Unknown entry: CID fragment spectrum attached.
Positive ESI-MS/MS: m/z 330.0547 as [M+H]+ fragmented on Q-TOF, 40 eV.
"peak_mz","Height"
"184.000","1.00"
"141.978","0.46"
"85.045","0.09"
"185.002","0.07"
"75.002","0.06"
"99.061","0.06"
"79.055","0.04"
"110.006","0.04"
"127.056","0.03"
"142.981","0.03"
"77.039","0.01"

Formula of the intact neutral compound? C13H13F2N3OS2. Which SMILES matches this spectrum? C1CCC(CC(=O)Nc2nc(-c3ccsc3)ns2)C1(F)F.
